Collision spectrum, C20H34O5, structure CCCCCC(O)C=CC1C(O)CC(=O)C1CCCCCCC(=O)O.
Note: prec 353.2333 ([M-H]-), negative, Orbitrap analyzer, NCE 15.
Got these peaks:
235.133 28 C14H19O3-
317.211 100 C20H29O3-
335.222 26 C20H31O4-
353.232 17 C20H33O5-
